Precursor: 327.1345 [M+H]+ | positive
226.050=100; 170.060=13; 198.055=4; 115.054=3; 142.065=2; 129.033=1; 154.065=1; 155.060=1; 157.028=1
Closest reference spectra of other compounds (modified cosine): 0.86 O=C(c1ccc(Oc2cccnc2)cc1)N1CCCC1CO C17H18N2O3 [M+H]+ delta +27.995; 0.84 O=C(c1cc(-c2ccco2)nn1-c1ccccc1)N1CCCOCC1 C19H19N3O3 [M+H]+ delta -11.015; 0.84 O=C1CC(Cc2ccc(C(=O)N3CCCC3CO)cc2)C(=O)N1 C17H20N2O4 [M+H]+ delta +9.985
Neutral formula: C18H18N2O4
Report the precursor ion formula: C18H19N2O4+
For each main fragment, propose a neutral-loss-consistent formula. 226.050 C13H8NO3+, 198.055 C12H8NO2+, 170.060 C11H8NO+
Which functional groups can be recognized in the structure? amide, benzene ring
Compound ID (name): 1-METHYL-4-OXO-N-[(OXOLAN-2-YL)METHYL]-1H,4H-CHROMENO[4,3-B]PYRROLE-2-CARBOXAMIDE
SMILES: Cn1c(C(=O)NCC2CCCO2)cc2c(=O)oc3ccccc3c21
Which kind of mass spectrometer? Orbitrap ID-X
Which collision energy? 60% (normalized)
